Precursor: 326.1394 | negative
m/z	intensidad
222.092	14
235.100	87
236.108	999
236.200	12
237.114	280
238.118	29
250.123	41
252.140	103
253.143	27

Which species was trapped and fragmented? [M-H]-. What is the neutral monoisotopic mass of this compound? 327.1471. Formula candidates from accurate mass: C19H21NO4 (-1.2 ppm), C14H30ClNOS2 (+2.9 ppm), C9H23Cl2N9 (+4.1 ppm), C12H21ClF3N5 (+8.9 ppm); 41 CHNOPSFCl formulas within 10 ppm. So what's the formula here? C19H21NO4. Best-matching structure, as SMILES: n1cc(-c2c(C)cc(OC)cc2C)cc(C2OCCC2C(=O)O)c1. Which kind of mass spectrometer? Bruker timsTOF Pro 2. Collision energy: 40 eV. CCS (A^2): 187.3.
